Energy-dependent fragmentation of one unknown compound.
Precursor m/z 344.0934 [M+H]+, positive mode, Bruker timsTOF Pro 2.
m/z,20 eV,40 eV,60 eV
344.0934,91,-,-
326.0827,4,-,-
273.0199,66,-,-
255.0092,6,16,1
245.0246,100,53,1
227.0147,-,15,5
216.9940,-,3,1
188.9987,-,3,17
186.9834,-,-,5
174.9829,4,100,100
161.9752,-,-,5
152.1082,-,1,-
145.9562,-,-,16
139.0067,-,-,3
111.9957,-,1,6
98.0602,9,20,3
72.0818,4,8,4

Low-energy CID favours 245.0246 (C10H11Cl2N2O+), whereas high-energy CID favours 174.9829 (C6H5Cl2N2+).
{"fragments": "273.0199 C11H11Cl2N2O2+; 255.0092 C11H9Cl2N2O+; 245.0246 C10H11Cl2N2O+; 227.0147 C10H9Cl2N2+; 188.9987 C7H7Cl2N2+; 174.9829 C6H5Cl2N2+; 145.9562 C5H2Cl2N+; 98.0602 C5H8NO+", "formula": "C15H19Cl2N3O2", "smiles": "O=C(N1CCCC1)C1(O)CCCN(c2ncc(Cl)cc2Cl)C1"}
